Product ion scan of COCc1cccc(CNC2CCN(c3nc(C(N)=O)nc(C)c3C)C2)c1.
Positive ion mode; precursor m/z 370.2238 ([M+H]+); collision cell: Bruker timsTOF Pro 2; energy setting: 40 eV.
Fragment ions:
+++ 30-100% | 105.0706 [C8H9+]
++ 5-30% | 79.0548 [C6H7+] 103.0548 [C8H7+] 135.0813 [C9H11O+] 144.0820 [C10H10N+] 174.1036 [C10H12N3+] 189.1145 [C10H13N4+] 191.0939 [C9H11N4O+] 207.1150 217.1087 [C11H13N4O+] 219.1250 [C11H15N4O+] 233.1265 310.1672 [C17H20N5O+] 338.1983 [C19H24N5O+]
+ 0-5% | 167.0936 [C7H11N4O+] 234.1350 [C11H16N5O+]
Collision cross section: 190.9
